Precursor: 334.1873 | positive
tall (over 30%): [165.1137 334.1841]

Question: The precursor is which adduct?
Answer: [M+H]+
Question: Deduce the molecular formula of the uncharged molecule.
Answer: C16H23N5O3
Question: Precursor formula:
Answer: C16H24N5O3+
Question: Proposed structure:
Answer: CCc1cc(=O)n(CC(=O)NCCOC)c(-n2nc(C)cc2C)n1
Question: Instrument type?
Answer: Orbitrap ID-X
Question: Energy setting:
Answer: NCE 20%
